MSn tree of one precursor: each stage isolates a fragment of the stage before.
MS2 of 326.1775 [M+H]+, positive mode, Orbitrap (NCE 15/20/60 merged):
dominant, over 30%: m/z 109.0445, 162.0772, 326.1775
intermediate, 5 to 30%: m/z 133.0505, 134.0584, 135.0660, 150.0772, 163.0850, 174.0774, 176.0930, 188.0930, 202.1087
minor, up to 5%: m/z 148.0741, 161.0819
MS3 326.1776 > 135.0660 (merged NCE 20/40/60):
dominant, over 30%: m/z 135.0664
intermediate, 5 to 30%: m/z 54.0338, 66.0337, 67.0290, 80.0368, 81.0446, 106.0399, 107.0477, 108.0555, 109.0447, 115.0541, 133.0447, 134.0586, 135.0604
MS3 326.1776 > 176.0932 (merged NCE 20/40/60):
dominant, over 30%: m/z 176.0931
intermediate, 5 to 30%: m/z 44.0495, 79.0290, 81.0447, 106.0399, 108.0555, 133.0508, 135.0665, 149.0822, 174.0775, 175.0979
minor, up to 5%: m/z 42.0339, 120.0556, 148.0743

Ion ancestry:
C18H21FN5+ -(C12H14FN)-> C6H7N4+
C18H21FN5+ -(C10H11F)-> C8H10N5+
{"formula": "C18H20FN5", "smiles": "Cn1cnc2c(N3CCC(Cc4ccc(F)cc4)CC3)ncnc21"}
